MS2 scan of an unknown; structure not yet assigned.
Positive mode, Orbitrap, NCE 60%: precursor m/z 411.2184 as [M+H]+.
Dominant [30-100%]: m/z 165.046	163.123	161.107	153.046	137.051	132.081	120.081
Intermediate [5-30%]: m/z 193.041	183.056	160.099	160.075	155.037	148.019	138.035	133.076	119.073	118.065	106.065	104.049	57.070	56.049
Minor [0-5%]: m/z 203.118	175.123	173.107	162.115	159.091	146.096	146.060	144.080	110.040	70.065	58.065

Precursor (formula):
C23H28FN4O2+
Assign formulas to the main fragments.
165.046 C8H6FN2O+; 163.123 C10H15N2+; 161.107 C10H13N2+; 160.099 C10H12N2+; 153.046 C7H6FN2O+; 137.051 C7H6FN2+; 132.081 C9H10N+; 120.081 C8H10N+
Loss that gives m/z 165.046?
C15H22N2O
Best-fit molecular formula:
C23H27FN4O2
Any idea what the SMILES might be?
CC(C)(C)n1c(=O)c2ccc(F)cc2n1CC(=O)N1CCN(c2ccccc2)CC1
Name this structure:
2-TERT-BUTYL-6-FLUORO-1-[2-OXO-2-(4-PHENYLPIPERAZIN-1-YL)ETHYL]-2,3-DIHYDRO-1H-INDAZOL-3-ONE
